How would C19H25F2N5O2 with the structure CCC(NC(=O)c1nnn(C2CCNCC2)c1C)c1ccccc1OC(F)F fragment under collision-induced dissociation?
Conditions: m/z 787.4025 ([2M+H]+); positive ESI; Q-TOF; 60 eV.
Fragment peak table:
82.0655, 32 C5H8N+ / 84.0810, 100 C5H10N+ / 136.0757, 39 / 157.0454, 38 C8H7F2O+ / 165.0707, 32 C10H10FO+ / 165.1028, 33 / 185.0771, 40 C10H11F2O+ / 210.1366, 18 / 283.1256, 24 / 309.1411, 28
